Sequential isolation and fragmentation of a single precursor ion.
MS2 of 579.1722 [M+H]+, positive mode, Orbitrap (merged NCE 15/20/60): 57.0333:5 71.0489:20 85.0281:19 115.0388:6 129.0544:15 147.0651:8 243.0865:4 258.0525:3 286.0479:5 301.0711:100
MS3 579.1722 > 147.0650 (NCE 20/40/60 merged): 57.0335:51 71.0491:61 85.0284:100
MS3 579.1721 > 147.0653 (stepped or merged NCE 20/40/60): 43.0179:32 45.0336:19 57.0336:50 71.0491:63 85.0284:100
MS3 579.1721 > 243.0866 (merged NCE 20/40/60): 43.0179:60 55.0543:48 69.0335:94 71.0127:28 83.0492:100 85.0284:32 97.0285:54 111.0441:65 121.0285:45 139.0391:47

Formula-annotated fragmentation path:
C27H31O14+ -(C21H20O10)-> C6H11O4+
C27H31O14+ -(C21H20O10)-> C6H11O4+
C27H31O14+ -(C16H16O8)-> C11H15O6+
{"formula": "C27H30O14", "class": "Phenylpropanoids and polyketides > Flavonoids > Flavonoid glycosides", "smiles": "COc1cc(O)c2c(=O)c(OC3OC(CO)C(O)C3OC3OC(C)C(O)C(O)C3O)c(-c3ccc(O)cc3)oc2c1"}
